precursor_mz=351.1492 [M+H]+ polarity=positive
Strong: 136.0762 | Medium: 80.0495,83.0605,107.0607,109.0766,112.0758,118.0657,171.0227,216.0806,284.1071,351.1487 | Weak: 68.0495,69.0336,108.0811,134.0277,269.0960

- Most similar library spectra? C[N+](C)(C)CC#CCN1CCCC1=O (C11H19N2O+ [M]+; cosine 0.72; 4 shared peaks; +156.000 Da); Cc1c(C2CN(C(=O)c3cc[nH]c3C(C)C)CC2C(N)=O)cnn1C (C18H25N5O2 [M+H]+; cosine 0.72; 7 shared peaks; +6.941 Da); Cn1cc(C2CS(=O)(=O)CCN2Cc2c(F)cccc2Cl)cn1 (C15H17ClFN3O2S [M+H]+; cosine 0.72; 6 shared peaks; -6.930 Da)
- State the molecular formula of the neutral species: C16H22N4O3S
- double_bond_equivalents: 8
- Assigned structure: Cn1cc(C2CS(=O)(=O)CCN2C(=O)CCCn2cccc2)cn1
- Which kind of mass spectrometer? Bruker timsTOF Pro 2
- CE: 20/40/60 eV combined
- Collision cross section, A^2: 178.2
